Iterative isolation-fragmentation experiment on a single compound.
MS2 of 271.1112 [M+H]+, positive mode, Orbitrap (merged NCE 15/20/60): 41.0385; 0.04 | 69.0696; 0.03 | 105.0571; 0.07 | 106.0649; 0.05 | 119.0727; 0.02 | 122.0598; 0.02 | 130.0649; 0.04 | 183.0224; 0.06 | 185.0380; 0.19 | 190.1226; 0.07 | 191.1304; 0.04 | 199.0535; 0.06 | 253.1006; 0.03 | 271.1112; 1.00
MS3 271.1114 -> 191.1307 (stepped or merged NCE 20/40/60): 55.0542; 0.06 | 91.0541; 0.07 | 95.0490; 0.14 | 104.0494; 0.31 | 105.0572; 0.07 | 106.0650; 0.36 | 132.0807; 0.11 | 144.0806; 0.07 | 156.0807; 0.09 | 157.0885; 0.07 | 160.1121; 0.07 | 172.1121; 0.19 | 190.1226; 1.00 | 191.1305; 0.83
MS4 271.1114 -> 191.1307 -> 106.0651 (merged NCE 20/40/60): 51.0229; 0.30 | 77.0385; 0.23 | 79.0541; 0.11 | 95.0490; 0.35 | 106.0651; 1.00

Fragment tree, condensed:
C12H19N2O3S+ -(H2NO2S)-> C12H17NO+ -(C5H9O)-> C7H8N+
Q: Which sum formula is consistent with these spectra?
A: C12H18N2O3S
Q: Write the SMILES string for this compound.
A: c1(N2CCC(CO)CC2)ccc(S(N)(=O)=O)cc1
